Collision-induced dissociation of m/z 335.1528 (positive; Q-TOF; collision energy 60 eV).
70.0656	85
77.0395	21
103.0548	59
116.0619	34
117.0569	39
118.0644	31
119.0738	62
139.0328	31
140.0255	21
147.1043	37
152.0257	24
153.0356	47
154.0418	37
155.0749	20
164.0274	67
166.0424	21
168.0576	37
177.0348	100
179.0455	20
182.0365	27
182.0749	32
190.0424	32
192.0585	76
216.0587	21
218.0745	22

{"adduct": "[M+H]+", "candidate_formulas": "C18H23ClN2O2 (+2.1 ppm), C12H23F4N2O2P (+6.6 ppm), C11H19F5N4O2 (+8.1 ppm); 55 CHNOPSFCl formulas within 10 ppm", "formula": "C18H23ClN2O2", "precursor_ion": "C18H24ClN2O2+", "fragments": "192.0585 C11H11ClN+; 164.0274 C9H7ClN+; 119.0738 C8H9N+; 103.0548 C8H7+; 70.0656 C4H8N+", "diagnostic_ions": "70.0656 = pyrrolinium (proline/pyrrolidine immonium)", "smiles": "CCc1ccc(Cl)c(CC)c1NC(=O)C1CC(=O)N(C2CC2)C1"}
